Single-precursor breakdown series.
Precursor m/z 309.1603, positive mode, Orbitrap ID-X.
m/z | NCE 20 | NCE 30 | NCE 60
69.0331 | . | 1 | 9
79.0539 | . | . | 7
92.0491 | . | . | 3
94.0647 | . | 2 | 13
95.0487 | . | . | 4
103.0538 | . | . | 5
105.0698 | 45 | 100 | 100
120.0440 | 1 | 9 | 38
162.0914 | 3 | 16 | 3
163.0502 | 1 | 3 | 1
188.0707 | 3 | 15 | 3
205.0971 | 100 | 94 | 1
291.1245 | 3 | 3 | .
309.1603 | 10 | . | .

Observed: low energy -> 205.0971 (C11H13N2O2+) base peak; high energy -> 105.0698 (C8H9+) base peak.
adduct	[M+H]+
fragments	205.0971 C11H13N2O2+, 188.0707 C11H10NO2+, 162.0914 C10H12NO+, 120.0440 C7H6NO+, 105.0698 C8H9+, 94.0647 C6H8N+
formula	C19H20N2O2
smiles	CC(NC(=O)c1ccc(NC(=O)C2CC2)cc1)c1ccccc1
